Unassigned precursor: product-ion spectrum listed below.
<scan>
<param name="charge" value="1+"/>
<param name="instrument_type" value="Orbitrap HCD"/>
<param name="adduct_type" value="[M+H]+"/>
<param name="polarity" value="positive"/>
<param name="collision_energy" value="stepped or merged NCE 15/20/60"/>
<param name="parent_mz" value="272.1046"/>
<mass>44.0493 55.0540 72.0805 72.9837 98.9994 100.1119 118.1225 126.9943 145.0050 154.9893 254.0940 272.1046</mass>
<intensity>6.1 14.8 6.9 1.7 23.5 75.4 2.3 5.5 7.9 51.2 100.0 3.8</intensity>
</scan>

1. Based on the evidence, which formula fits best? C13H18ClNO3
2. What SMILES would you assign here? CCN(CC(C)(C)O)C(=O)c1cc(Cl)ccc1O
